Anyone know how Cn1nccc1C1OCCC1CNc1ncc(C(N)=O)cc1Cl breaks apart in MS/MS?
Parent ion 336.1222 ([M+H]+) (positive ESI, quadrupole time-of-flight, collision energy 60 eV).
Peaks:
95.062 / 44% = C5H7N2+
103.030 / 41% = C6H3N2+
111.995 / 100% = C5H3ClN+
121.077 / 49% = C7H9N2+
122.084 / 68% = C7H10N2+
123.092 / 52% = C7H11N2+
139.007 / 75% = C6H4ClN2+
153.103 / 39% = C8H13N2O+
167.001 / 82% = C7H4ClN2O+
184.028 / 98% = C7H7ClN3O+
CCS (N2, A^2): 164.7
